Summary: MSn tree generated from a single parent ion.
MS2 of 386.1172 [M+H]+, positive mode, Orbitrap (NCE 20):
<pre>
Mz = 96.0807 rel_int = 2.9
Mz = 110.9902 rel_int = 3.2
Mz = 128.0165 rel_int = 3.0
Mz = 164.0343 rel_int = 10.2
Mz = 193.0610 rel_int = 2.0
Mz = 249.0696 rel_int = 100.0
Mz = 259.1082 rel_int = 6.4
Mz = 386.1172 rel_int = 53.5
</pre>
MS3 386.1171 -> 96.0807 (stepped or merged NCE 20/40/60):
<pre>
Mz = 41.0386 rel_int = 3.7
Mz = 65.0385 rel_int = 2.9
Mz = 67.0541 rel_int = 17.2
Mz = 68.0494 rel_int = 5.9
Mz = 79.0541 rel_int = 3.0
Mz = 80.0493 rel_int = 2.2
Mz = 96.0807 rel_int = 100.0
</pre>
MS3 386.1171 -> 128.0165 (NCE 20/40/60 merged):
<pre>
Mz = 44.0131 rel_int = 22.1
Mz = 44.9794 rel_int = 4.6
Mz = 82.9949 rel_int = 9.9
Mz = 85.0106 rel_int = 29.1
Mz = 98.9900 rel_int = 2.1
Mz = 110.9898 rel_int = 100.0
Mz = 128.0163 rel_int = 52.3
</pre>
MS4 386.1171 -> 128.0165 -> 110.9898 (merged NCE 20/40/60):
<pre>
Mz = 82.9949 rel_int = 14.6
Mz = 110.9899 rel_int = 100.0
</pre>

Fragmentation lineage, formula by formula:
C19H20N3O4S+ -(C13H10N2O4S)-> C6H10N+
C19H20N3O4S+ -(C14H14N2O3)-> C5H6NOS+ -(H3N)-> C5H3OS+
Neutral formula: C19H19N3O4S. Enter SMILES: O=C(NC1CC2CC1N(C(=O)Nc1ccc3c(c1)OCO3)C2)c1cccs1.
